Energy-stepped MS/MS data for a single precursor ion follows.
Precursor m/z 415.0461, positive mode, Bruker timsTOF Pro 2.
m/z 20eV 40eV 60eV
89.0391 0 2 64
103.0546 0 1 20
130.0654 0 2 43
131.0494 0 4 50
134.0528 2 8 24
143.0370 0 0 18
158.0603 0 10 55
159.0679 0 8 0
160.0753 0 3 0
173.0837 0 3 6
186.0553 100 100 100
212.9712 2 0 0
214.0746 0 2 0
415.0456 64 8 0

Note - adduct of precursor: [M+H]+
Assign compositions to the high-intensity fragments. 186.0553 C11H8NO2+, 158.0603 C10H8NO+, 143.0370 C9H5NO+, 134.0528 C9H7F+, 130.0654 C9H8N+, 103.0546 C8H7+, 89.0391 C7H5+
What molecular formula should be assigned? C20H16BrFN2O2
Which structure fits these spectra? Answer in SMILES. c1ccc2c(=O)n(C)cc(C(=O)NC3CC3c3ccc(Br)c(F)c3)c2c1
Which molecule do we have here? N-[(1R,2S)-2-(4-bromo-3-fluorophenyl)cyclopropyl]-2-methyl-1-oxo-1,2-dihydroisoquinoline-4-carboxamide
